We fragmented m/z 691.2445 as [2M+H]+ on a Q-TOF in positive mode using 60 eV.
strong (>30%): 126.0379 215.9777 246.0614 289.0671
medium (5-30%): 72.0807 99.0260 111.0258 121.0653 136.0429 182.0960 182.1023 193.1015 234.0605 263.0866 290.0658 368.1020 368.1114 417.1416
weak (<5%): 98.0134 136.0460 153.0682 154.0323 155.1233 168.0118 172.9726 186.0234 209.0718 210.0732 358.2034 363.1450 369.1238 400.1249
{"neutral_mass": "345.1181", "precursor_ion": "C28H47N6O6S4+", "formula": "C14H23N3O3S2", "groups": "sulfonamide; urea; thiophene", "smiles": "CCN(CC)S(=O)(=O)c1ccc(CCNC(=O)NC2CC2)s1", "name": "3-cyclopropyl-1-{2-[5-(diethylsulfamoyl)thiophen-2-yl]ethyl}urea"}
